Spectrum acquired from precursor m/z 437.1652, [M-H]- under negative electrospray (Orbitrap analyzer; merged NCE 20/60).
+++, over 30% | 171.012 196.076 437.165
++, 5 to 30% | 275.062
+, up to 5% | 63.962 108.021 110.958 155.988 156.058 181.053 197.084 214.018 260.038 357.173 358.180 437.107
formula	C23H26N4O3S
smiles	COc1ccc(S(=O)(=O)Nc2ccc(CN3CCN(c4ccccn4)CC3)cc2)cc1
